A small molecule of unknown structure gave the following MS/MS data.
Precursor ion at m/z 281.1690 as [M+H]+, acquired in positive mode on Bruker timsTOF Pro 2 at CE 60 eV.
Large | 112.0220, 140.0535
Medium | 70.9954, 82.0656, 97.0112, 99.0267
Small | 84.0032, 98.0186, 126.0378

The [M+H]+ assignment implies a neutral mass of 281.1690 - 1.0073 = 280.1617 Da.
16 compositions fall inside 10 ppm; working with C15H24N2OS (+2.8 ppm; RDBE 5).
Taking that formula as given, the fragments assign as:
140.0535 C7H10NS+, loss of C8H15NO
126.0378 C6H8NS+, loss of C9H17NO
112.0220 C5H6NS+, loss of C10H19NO
97.0112 C5H5S+, loss of C10H20N2O
82.0656 C5H8N+, loss of C10H17NOS
Fragmentation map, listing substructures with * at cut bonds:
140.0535 *CCCc1csc(C)n1
126.0378 *CCc1csc(C)n1
112.0220 *Cc1csc(C)n1
This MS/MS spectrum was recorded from Cc1nc(CCCC(=O)NC2CCCC2(C)C)cs1, which has the formula C15H24N2OS.
